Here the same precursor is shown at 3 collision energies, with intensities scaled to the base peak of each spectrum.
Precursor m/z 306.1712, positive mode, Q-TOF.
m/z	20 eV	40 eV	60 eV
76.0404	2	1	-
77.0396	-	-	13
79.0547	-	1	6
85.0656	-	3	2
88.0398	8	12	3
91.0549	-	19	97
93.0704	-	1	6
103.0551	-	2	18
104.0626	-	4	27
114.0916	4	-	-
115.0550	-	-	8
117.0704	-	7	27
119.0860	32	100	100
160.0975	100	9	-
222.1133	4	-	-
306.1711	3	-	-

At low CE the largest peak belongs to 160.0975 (C7H14NO3+); by high CE, 119.0860 (C9H11+) is largest.
What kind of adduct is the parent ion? [M+H]+. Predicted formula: C17H23NO4. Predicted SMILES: CCc1ccc(CC(=O)N(CC(=O)O)C2CCOCC2)cc1.
